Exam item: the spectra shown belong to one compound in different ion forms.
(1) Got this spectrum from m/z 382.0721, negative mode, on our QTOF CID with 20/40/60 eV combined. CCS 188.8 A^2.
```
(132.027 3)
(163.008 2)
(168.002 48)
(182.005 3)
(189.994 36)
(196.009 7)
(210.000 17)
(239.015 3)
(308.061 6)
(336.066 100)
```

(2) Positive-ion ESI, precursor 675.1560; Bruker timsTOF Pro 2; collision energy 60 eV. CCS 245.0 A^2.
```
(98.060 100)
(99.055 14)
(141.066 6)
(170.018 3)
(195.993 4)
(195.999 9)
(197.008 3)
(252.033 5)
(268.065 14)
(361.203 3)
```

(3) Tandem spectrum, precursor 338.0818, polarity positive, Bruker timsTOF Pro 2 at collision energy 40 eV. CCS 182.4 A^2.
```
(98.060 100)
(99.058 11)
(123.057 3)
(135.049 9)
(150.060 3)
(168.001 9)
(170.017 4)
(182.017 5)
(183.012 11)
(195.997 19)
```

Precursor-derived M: 337.0739 from 382.0721 as [M+HCOO]-; 337.0744 from 675.1560 as [2M+H]+; 337.0745 from 338.0818 as [M+H]+.
{"formula": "C14H13ClFN5O2", "fragments": "from the [2M+H]+ precursor, 141.066 C6H9N2O2+; 99.055 C4H7N2O+; 98.060 C5H8NO+", "smiles": "CN1CC(NC(=O)c2cn(-c3cccc(Cl)c3F)nn2)CC1=O"}
